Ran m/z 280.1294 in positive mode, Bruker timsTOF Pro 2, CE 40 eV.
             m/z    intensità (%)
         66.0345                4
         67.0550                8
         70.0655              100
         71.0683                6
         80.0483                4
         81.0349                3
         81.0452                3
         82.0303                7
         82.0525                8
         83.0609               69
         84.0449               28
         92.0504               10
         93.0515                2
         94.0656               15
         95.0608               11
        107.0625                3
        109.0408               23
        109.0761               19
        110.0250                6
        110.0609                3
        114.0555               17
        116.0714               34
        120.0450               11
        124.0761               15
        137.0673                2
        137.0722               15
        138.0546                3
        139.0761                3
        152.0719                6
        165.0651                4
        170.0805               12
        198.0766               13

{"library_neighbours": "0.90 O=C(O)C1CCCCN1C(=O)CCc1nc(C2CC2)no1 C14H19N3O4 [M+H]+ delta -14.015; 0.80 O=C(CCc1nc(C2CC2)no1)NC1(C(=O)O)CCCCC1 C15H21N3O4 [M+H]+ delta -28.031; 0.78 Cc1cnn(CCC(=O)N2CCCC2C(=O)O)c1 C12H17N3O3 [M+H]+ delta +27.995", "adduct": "[M+H]+", "neutral_mass": "279.1219", "candidate_formulas": "C13H17N3O4 (+0.8 ppm), C13H17F4NO (-9.0 ppm), C11H16F3N3O2 (+9.5 ppm); 17 CHNOPSFCl formulas within 10 ppm", "formula": "C13H17N3O4", "fragments": "116.0714 C5H10NO2+, 109.0408 C5H5N2O+, 84.0449 C4H6NO+, 83.0609 C4H7N2+, 70.0655 C4H8N+", "smiles": "O=C(O)C1CCCN1C(=O)CCc1nc(C2CC2)no1"}
